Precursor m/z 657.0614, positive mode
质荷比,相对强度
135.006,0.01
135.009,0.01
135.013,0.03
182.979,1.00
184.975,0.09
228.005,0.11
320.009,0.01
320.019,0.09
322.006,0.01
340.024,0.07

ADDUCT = [2M+Na]+
FORMULA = C13H13F2NO2S2
RDBE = 7
SMILES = C(c1cccc(OC(F)F)c1)S(=O)Cc1csc(C)n1
INSTRUMENT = Bruker timsTOF Pro 2
COLLISION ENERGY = 60 eV
CCS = 232.0
